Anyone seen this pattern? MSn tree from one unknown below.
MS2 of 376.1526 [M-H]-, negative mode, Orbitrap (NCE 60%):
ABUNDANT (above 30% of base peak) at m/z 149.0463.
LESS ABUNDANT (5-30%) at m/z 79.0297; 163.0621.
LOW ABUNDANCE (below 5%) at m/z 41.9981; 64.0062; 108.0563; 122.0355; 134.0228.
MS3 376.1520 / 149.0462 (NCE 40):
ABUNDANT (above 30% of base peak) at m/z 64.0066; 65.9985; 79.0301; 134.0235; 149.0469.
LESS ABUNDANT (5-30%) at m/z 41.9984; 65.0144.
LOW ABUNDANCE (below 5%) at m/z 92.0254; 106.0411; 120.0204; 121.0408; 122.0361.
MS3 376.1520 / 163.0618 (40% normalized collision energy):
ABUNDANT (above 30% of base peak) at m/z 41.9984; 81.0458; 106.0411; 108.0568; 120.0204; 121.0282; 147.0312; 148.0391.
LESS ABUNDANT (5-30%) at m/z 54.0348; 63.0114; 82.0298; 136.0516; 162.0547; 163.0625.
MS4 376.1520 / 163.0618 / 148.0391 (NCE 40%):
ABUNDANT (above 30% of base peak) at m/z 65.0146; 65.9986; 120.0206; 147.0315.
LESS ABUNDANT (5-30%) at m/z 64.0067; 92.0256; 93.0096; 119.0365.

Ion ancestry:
C19H18N7O2-, minus C13H13N3O gives C6H5N4O-
C19H18N7O2-, minus C12H11N3O gives C7H7N4O-, minus CH3 gives C6H4N4O-
- Write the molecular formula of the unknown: C19H19N7O2
- Structure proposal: Cc1cc(NC(=O)Cn2cnc3c(cnn3C)c2=O)n(Cc2ccccc2)n1
